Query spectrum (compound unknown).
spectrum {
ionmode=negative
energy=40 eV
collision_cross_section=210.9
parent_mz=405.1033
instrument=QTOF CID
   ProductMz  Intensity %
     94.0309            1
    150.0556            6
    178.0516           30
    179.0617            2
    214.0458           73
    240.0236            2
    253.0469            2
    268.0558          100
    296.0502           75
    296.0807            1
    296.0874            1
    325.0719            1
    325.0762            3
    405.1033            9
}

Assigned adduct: [M-H]-. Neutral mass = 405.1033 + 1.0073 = 406.1106 Da.
Accurate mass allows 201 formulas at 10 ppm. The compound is C21H18N4O3S (+1.5 ppm, 15 rings plus double bonds).
The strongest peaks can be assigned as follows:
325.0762 C16H13N4O2S-, loss of C5H4O
296.0502 C15H10N3O2S-, loss of C6H7NO
268.0558 C14H10N3OS-, loss of C7H7NO2
214.0458 C11H8N3S-, loss of C10H9NO3
178.0516 C9H8NO3-, loss of C12H9N3S
150.0556 C8H8NO2-, loss of C13H9N3OS
Fragment-to-structure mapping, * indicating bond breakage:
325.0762 *N1CC(C(=O)Nc2ccc(-c3cn4ccsc4n3)cc2)CC1=O
296.0502 *C(=O)CC(*)C(=O)Nc1ccc(-c2cn3ccsc3n2)cc1
214.0458 *Nc1ccc(-c2cn3ccsc3n2)cc1
150.0556 *CC(=O)N(C*)Cc1ccco1
The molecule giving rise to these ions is c1cc(-c2cn3ccsc3n2)ccc1NC(=O)C1CC(=O)N(Cc2ccco2)C1 (C21H18N4O3S).
Record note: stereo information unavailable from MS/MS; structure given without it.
